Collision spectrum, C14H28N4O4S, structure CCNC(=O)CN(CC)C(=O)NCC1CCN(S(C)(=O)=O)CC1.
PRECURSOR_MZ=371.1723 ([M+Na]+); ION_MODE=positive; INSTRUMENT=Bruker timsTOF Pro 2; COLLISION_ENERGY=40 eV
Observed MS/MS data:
DOMINANT (above 30% of base peak): 153.1010 [C6H14N2NaO+]	371.1741 [C14H28N4NaO4S+]. INTERMEDIATE (5-30%): 241.0614 [C8H14N2NaO3S+]	353.1616 [C14H26N4NaO3S+]. MINOR (below 5%): 241.0661.
